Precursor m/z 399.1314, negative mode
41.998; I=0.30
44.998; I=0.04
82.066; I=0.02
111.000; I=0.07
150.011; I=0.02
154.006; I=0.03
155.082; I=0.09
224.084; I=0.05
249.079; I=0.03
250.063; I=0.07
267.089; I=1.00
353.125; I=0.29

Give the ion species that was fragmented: [M+HCOO]-. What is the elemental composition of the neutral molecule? C17H23ClN2O4. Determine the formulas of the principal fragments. 353.125 C17H22ClN2O4-; 267.089 C13H16ClN2O2-; 41.998 CNO-. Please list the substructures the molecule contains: ester, amide, methoxy, benzene ring, aryl chloride. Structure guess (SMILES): COC(=O)CCNC(=O)C(CC(C)C)NC(=O)c1ccc(Cl)cc1. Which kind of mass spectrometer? Orbitrap ID-X, MSn scans merged into one pseudo-MS2. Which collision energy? merged NCE 15/20/40/60.
